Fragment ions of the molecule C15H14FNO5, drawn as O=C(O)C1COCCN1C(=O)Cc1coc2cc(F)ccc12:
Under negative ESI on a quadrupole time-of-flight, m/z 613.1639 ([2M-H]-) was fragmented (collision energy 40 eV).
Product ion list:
[130.051,999], [306.078,222],
[175.019,208], [149.040,62]
